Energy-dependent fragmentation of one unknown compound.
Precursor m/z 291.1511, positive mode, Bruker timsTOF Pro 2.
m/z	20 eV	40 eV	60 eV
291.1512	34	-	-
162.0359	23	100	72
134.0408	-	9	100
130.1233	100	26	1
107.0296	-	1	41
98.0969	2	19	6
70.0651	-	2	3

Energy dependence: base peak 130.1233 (C7H16NO+) at low CE -> 134.0408 (C8H5FN+) at high CE.
{"adduct": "[M+H]+", "formula": "C16H19FN2O2", "smiles": "COCC1(C)CCN(C(=O)c2c[nH]c3cccc(F)c23)C1"}
